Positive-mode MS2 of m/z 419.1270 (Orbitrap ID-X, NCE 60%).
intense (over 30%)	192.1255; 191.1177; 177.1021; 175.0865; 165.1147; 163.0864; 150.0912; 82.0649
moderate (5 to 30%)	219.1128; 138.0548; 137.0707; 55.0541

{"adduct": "[M+H]+", "formula": "C20H22N2O6S", "smiles": "COc1cc(NS(=O)(=O)c2ccc3c(c2)OCCO3)ccc1N1CCCCC1=O"}
